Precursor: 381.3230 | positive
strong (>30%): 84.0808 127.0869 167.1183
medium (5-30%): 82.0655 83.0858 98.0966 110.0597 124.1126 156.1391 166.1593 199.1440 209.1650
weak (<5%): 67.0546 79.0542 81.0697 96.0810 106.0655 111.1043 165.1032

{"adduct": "[M+H]+", "candidate_formulas": "C14H40N10S (-0.2 ppm), C21H40N4O2 (+1.6 ppm), C16H38F2N8 (-8.0 ppm), C17H36N10 (+8.6 ppm); 9 CHNOPSFCl formulas within 10 ppm", "formula": "C21H40N4O2", "fragments": "167.1183 C9H15N2O+; 127.0869 C6H11N2O+; 84.0808 C5H10N+", "diagnostic_ions": "84.0808 = tetrahydropyridinium (piperidine type)", "groups": "methoxy, tertiary amine, urea, piperidine", "smiles": "COCCN1CCC(CNC(=O)NC2CCN(C3CCCCC3)CC2)CC1", "instrument": "Bruker timsTOF Pro 2", "collision_energy": "60 eV", "ccs": "198.6"}
